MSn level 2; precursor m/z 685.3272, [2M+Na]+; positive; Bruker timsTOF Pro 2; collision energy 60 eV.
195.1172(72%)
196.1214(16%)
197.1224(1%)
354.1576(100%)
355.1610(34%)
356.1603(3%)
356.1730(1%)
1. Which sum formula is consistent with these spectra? C21H21N3O
2. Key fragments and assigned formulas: 354.1576 C21H21N3NaO+, 195.1172 C15H15+
3. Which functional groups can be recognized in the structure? amide; benzene ring
4. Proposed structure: c1(C)cnc(C(=O)NC(c2ccccc2)c2ccc(C)c(C)c2)cn1
